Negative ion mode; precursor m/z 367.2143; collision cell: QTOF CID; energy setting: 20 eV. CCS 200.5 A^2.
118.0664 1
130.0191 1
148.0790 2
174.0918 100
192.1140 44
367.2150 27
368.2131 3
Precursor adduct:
[M-H]-
Formula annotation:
C21H28N4O2
Functional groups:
amide; urea; benzene ring; piperidine
Can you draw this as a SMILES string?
CCC(=O)Nc1ccc(C(C)NC(=O)N2CCC(n3cccc3)CC2)cc1
